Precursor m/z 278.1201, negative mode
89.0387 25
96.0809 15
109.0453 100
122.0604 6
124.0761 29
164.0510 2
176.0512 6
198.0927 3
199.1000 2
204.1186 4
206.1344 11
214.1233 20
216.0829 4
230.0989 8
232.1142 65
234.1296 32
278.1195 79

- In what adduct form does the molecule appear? [M-H]-
- Which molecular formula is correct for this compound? C15H18FNO3
- Best-matching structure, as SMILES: Cc1cc(F)cc(C(=O)N2CCCC(C)C2C(=O)O)c1
- Instrument: Bruker timsTOF Pro 2
- Collision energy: 20/40/60 eV combined
- Collision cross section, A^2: 165.3
